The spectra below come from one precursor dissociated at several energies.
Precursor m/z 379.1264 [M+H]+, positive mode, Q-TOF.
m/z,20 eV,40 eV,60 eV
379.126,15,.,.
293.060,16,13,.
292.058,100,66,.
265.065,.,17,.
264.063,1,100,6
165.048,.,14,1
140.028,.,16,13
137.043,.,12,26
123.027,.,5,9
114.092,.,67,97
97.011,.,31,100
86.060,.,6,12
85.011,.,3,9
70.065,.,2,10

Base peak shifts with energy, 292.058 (C13H14N3OS2+) first, then 97.011 (C5H5S+) at the top of the ramp.
Assign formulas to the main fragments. 292.058 C13H14N3OS2+; 264.063 C12H14N3S2+; 165.048 C8H9N2S+; 140.028 C5H6N3S+; 114.092 C6H12NO+; 97.011 C5H5S+; 86.060 C4H8NO+; 70.065 C4H8N+
Neutral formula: C17H22N4O2S2
2D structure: CC(Sc1nnc(Cc2cccs2)n1C1CC1)C(=O)N1CCOCC1
